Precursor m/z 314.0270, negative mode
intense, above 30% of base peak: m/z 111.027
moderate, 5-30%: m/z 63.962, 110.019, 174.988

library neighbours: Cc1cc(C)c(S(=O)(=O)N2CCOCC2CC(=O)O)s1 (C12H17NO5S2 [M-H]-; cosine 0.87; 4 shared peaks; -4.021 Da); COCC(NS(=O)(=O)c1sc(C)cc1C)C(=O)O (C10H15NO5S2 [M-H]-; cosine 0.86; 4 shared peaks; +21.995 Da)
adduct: [M-H]-
formula: C11H13N3O4S2
precursor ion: C11H12N3O4S2-
groups: carboxylic acid, sulfonamide, thiophene, pyrazole
smiles: OC(=O)Cn1cc(NS(=O)(=O)c2cc(C)sc2C)cn1
instrument: Orbitrap ID-X
collision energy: NCE 60
